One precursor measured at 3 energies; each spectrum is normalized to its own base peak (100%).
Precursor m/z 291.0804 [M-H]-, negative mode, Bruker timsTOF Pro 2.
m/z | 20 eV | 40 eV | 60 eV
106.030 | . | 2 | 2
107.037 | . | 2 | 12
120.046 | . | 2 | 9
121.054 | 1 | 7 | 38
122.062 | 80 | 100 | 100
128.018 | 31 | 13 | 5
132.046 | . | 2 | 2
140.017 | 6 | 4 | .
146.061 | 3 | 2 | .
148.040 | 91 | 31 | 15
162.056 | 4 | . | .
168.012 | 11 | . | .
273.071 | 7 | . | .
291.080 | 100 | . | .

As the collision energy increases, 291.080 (C14H15N2O3S-) gives way to 122.062 (C7H8NO-) as the dominant ion.
1. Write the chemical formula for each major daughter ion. 168.012 C7H6NO2S-; 148.040 C8H6NO2-; 128.018 C5H6NOS-; 122.062 C7H8NO-; 121.054 C7H7NO-; 107.037 C6H5NO-
2. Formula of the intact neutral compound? C14H16N2O3S
3. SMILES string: Cc1cccc(O)c1NC(=O)Cn1c(C)c(C)sc1=O
